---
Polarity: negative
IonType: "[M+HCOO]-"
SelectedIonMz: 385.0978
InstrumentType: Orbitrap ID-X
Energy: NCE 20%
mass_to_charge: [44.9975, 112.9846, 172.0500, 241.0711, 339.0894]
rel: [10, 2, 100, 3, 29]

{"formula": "C17H16N4O2S", "smiles": "Cc1csc(C(=O)NCCn2ccn3nc(-c4ccco4)cc23)c1"}
